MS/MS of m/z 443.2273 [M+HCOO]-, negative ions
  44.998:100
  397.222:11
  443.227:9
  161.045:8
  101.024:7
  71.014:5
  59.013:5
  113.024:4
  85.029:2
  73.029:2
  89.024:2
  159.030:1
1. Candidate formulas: C19H40Cl2N2S (+0.4 ppm), C15H35FN6OS2 (-1.7 ppm), C19H33F3O5 (+2.7 ppm), C21H34O7 (-3.4 ppm), C17H39ClN4S2 (-3.4 ppm); 29 CHNOPSFCl formulas within 5 ppm
2. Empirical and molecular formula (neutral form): C21H34O7
3. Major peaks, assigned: 397.222 C21H33O7-, 161.045 C6H9O5-, 101.024 C4H5O3-, 71.014 C3H3O2-, 44.998 CHO2-
4. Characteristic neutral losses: CH2O2 (formic acid from the adduct) to 397.222
5. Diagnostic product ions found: 113.024 = hexuronic-acid or hexose ring fragment; 59.013 = acetate or sugar cross-ring ion
6. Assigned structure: CC1=CC2C(CC1OC1OC(CO)C(O)C(O)C1O)C(C)CC(=O)C2C(C)C
7. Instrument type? Orbitrap ID-X
8. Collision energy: NCE 20/30/60 merged
